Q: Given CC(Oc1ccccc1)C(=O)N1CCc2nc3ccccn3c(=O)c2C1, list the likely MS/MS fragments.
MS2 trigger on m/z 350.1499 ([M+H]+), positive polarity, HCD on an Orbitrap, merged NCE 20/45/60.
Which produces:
# major (above 30% of base peak)
350.1493, 200.0818
# moderate (5-30%)
173.0710, 185.0708, 131.0603, 157.0759, 257.1157, 184.0631
# minor (below 5%)
202.0973, 172.0870, 156.0681, 96.0443, 121.0645, 145.0760, 119.0603, 256.1078
